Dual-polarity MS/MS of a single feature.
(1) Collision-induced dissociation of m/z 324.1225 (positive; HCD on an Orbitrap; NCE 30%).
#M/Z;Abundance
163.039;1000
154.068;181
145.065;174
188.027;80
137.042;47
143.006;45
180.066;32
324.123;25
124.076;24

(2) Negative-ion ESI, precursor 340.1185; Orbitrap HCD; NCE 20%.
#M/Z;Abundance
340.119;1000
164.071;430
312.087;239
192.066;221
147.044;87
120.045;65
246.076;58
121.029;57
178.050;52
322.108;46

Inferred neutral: 341.1258 from 324.1225 as [M+H-H2O]+, 341.1258 from 340.1185 as [M-H]-
Q: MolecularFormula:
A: C19H19NO5
Q: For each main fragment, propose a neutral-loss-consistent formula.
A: from the [M-H]- precursor, 312.087 C17H14NO5-; 192.066 C10H10NO3-; 164.071 C9H10NO2-; 147.044 C9H7O2-; 120.045 C7H6NO-
Q: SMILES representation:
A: COC(=O)c1ccc(C(=O)NCC2(O)CCOc3ccccc32)cc1
